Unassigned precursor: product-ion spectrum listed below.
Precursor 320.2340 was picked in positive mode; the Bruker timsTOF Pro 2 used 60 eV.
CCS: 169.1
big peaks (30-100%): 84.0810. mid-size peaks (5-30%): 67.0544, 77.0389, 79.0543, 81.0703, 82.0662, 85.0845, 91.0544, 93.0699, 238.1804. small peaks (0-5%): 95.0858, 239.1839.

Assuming [M+H]+, subtracting the adduct gives 320.2340 - 1.0073 = 319.2267 Da for the neutral.
Of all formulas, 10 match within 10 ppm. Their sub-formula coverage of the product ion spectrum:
C11H29N9S +0.2 ppm, 89%
C18H29N3O2 +2.3 ppm, 94%
C13H30ClN7 +5.0 ppm, 79%
C11H26FN9O +7.2 ppm, 89%
C16H28F3N3 +10.0 ppm, 89%
best_formula=C18H29N3O2 ppm_error=+2.3 rdbe=6
Reading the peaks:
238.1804 C14H24NO2+, loss of C4H6N2
91.0544 C7H7+, loss of C11H23N3O2
84.0810 C5H10N+, loss of C13H20N2O2
81.0703 C6H9+, loss of C12H21N3O2
79.0543 C6H7+, loss of C12H23N3O2
The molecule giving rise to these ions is Cc1nccn1CC1CCCN1C(=O)CCCC1CCOCC1 (C18H29N3O2).
